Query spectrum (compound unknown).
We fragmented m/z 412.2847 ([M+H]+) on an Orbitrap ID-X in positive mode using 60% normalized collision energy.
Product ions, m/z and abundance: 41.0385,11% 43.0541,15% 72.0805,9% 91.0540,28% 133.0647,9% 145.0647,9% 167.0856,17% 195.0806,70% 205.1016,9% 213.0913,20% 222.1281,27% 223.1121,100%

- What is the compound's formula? C26H37NO3
- Can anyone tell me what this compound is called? Fesoterodine
- Proposed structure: CC(C)C(=O)Oc1ccc(CO)cc1C(CCN(C(C)C)C(C)C)c1ccccc1
